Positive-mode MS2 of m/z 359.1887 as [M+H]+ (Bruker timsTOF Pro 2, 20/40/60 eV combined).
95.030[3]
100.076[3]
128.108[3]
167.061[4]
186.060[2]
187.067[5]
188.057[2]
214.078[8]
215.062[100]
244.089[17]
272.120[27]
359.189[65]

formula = C19H23FN4O2
name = 2-[(3-fluorophenyl)amino]-N-[3-(morpholin-4-yl)propyl]pyridine-3-carboxamide
smiles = O=C(NCCCN1CCOCC1)c1cccnc1Nc1cccc(F)c1
